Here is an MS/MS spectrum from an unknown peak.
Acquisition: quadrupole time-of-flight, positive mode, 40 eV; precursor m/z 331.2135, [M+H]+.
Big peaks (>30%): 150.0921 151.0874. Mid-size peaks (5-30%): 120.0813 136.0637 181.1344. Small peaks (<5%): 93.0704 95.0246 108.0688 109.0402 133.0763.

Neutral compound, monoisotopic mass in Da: 330.2056
m/z 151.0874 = C8H11N2O+
Neutral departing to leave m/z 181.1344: C8H10N2O
Based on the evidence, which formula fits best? C18H26N4O2
How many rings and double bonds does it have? 8
Predicted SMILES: c1(OC)c(C)cnc(CN(C)C(=O)c2c[nH]nc2C(C)(C)C)c1C
